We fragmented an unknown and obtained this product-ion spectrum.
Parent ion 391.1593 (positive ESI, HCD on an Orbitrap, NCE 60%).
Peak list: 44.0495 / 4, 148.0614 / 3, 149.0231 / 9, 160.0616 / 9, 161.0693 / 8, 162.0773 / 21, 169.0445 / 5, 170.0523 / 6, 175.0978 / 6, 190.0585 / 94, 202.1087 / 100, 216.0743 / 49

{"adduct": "[M+H]+", "neutral_mass": "390.1528", "precursor_ion": "C17H18F3N8+", "fragments": "216.0743 C9H9F3N3+; 202.1087 C10H12N5+; 190.0585 C7H7F3N3+; 170.0523 C7H6F2N3+; 162.0773 C7H8N5+; 160.0616 C7H6N5+; 148.0614 C6H6N5+; 44.0495 C2H6N+", "formula": "C17H17F3N8", "rdbe": "12", "groups": "piperazine; imidazole; pyrimidine; trifluoromethyl", "smiles": "FC(F)(F)c1ccnc(N2CCN(c3ncnc4c3ncn4C3CC3)CC2)n1"}
